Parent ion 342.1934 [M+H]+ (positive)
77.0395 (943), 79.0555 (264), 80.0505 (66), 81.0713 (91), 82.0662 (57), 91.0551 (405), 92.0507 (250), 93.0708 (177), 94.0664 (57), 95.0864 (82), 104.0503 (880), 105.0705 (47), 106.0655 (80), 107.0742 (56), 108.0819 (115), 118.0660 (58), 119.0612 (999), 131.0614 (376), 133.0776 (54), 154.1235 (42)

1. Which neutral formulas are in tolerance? C18H23N5O2 (+2.8 ppm), C12H25F2N5O4 (-3.9 ppm), C18H31NOS2 (+4.2 ppm), C11H28FN7S2 (+8.7 ppm), C12H28ClN5O4 (+9.2 ppm); 32 CHNOPSFCl formulas within 10 ppm
2. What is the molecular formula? C18H23N5O2
3. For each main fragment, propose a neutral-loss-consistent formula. 91.0551 C7H7+, 79.0555 C6H7+, 77.0395 C6H5+
4. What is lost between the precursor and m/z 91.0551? C11H17N5O2
5. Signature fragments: 77.0395 = phenyl
6. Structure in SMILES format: O=C(Cn1nnnc1-c1ccccc1)NCC1CCOC2(CCC2)C1
7. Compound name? N-({5-oxaspiro[3.5]nonan-8-yl}methyl)-2-(5-phenyl-1H-1,2,3,4-tetrazol-1-yl)acetamide
8. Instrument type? Bruker timsTOF Pro 2
9. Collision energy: 60 eV
10. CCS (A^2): 187.6
